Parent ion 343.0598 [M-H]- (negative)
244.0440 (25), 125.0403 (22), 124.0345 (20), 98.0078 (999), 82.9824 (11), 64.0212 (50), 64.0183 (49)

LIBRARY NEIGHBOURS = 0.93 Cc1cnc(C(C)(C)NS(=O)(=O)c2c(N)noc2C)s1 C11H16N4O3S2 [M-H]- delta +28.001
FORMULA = C14H17FN2O3S2
SMILES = CC(C)(NS(=O)(=O)c1ccc(F)c(OC)c1)c1ncc(C)s1
INSTRUMENT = Bruker timsTOF Pro 2
COLLISION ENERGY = 40 eV
CCS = 176.8
